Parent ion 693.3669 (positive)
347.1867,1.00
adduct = [2M+H]+
formula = C21H22N4O
instrument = Bruker timsTOF Pro 2
collision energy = 20 eV
ccs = 259.8
